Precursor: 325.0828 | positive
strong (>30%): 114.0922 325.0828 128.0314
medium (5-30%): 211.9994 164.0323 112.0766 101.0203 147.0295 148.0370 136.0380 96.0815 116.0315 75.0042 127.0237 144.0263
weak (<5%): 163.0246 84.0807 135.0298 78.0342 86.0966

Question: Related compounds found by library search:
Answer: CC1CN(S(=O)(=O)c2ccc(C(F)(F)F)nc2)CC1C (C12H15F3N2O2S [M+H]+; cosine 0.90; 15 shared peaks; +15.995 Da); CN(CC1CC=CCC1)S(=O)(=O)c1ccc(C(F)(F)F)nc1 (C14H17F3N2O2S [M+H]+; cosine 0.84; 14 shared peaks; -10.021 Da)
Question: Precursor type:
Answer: [M+H]+
Question: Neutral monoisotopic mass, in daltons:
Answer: 324.0755
Question: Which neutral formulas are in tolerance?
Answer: C12H15F3N2O3S (-0.1 ppm), C17H13ClN4O (-7.0 ppm), C17H15ClF2O2 (+8.2 ppm), C10H17FN4O3S2 (+9.0 ppm), C14H13F5O3 (-9.1 ppm); 86 CHNOPSFCl formulas within 10 ppm
Question: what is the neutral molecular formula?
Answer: C12H15F3N2O3S
Question: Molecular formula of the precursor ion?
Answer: C12H16F3N2O3S+
Question: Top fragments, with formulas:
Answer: 211.9994 C6H5F3NO2S+, 114.0922 C6H12NO+, 112.0766 C6H10NO+
Question: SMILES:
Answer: CC1CN(S(=O)(=O)c2ccc(C(F)(F)F)nc2)C(C)CO1
Question: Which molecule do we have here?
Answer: 2,5-dimethyl-4-{[6-(trifluoromethyl)pyridin-3-yl]sulfonyl}morpholine
Question: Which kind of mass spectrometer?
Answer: Bruker timsTOF Pro 2
Question: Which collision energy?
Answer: 20/40/60 eV combined
Question: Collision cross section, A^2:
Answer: 166.3
